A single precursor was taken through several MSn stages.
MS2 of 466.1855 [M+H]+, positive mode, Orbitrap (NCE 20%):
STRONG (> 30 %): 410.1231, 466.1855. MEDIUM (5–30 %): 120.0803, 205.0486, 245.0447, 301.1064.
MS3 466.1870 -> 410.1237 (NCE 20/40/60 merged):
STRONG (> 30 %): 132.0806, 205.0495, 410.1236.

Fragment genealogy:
C26H28NO7+ -(C4H8)-> C22H20NO7+
Q: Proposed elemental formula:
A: C26H27NO7
Q: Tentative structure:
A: Cc1cc(=O)oc2c3c(cc(OCC(=O)NC(Cc4ccccc4)C(=O)O)c12)OC(C)(C)CC3
